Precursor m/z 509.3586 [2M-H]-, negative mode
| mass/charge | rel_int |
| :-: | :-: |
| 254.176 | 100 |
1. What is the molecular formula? C14H25NO3
2. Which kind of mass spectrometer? Bruker timsTOF Pro 2
3. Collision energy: stepped 20/40/60 eV
4. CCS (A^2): 226.8
